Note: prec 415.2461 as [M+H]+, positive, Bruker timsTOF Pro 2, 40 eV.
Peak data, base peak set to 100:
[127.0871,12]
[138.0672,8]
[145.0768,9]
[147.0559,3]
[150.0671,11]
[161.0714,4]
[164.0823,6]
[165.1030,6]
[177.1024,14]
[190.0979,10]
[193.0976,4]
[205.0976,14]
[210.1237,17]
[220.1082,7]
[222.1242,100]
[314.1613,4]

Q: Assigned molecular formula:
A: C21H30N6O3
Q: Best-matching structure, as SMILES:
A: COCCn1cc(C2C(CNC(=O)c3cnnc(C)c3)CC(=O)N2C(C)(C)C)cn1
